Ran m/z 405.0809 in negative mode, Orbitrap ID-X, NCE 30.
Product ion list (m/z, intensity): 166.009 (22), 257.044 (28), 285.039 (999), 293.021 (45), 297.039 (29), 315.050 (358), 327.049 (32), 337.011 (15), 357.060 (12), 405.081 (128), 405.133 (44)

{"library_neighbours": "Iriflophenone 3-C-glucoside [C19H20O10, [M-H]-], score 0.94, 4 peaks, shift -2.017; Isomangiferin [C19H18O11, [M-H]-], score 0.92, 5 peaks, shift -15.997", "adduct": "[M-H]-", "neutral_mass": "406.0900", "candidate_formulas": "C16H10N10O4 (-1.2 ppm), C14H22Cl2F2N2O5 (+2.0 ppm), C17H20F2O7S (-3.9 ppm), C19H18O10 (-4.5 ppm), C15H23ClN4O3S2 (-4.5 ppm); 114 CHNOPSFCl formulas within 5 ppm", "formula": "C19H18O10", "fragments": "327.049 C17H11O7-, 315.050 C16H11O7-, 285.039 C15H9O6-", "np_class": "Shikimates and Phenylpropanoids > Xanthones", "smiles": "O=c1c2cc(O)ccc2oc2c(C3OC(CO)C(O)C(O)C3O)c(O)cc(O)c12", "name": "Lancerin"}
